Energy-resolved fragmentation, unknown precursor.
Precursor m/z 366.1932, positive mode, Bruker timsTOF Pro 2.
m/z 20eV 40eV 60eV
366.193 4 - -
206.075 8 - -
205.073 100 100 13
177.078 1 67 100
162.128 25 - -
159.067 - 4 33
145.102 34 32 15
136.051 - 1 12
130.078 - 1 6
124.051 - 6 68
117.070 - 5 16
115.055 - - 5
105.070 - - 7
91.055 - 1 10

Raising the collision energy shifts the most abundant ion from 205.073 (C9H9N4O2+) to 177.078 (C8H9N4O+).
1. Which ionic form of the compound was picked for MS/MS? [M+H]+
2. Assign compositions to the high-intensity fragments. 205.073 C9H9N4O2+, 177.078 C8H9N4O+, 162.128 C11H16N+, 159.067 C8H7N4+, 145.102 C11H13+, 117.070 C9H9+
3. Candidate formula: C20H23N5O2
4. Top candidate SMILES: Cn1ncc2c(=O)[nH]c(CCC(=O)NCC3CCCc4ccccc43)nc21
